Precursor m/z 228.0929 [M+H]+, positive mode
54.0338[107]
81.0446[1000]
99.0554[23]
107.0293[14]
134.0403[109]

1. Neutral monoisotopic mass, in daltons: 227.0859
2. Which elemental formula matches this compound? C13H10FN3
3. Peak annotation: 134.0403 C8H5FN+, 81.0446 C4H5N2+
4. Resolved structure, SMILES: N#Cc1ccc(C2CCc3cncn32)c(F)c1
5. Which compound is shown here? osilodrostat
6. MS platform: Orbitrap ID-X
7. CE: NCE 60
